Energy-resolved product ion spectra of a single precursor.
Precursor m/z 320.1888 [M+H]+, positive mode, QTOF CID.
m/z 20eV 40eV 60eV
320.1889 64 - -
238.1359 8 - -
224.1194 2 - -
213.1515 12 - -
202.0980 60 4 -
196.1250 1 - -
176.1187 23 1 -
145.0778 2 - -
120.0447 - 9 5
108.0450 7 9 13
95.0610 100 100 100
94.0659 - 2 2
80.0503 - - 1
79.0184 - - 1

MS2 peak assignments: 213.1515 C10H18FN4+, 202.0980 C11H12N3O+, 176.1187 C10H14N3+, 108.0450 C6H6NO+. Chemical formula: C16H22FN5O. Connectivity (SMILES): Cc1[nH]ccc1C(=O)NCC1CC(F)CN1Cc1cnn(C)c1.
